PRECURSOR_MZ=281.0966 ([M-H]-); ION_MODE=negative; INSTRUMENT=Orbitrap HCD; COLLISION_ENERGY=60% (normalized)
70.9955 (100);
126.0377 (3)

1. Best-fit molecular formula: C13H18N2O3S
2. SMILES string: CCc1nc(C)c(C(=O)N2CCC(C)(C(=O)O)C2)s1
